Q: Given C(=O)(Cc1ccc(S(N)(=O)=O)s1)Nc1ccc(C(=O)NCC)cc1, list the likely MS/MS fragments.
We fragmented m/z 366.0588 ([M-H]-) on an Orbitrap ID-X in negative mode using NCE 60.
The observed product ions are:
m/z|Relative|Annotation
61.970|20|NOS-
63.962|5|O2S-
77.965|14|NO2S-
78.973|6|HNO2S-
79.981|100|H2NO2S-
94.996|10|C5H3S-
